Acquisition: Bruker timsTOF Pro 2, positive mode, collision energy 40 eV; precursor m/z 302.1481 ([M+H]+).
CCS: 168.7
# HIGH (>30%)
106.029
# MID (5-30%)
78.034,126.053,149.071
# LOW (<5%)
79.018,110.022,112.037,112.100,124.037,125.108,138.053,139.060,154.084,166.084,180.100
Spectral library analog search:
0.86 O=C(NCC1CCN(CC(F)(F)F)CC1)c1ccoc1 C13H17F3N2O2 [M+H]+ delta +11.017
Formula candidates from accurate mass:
C14H18F3N3O (+2.1 ppm), C11H25ClFN3OS (+5.8 ppm), C11H22F3N3OS (-9.1 ppm); 30 CHNOPSFCl formulas within 10 ppm
Molecular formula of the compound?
C14H18F3N3O
Calc. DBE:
6
2D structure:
CC1(C)CN(CC(F)(F)F)CCN1Cc1ccc(C#N)o1
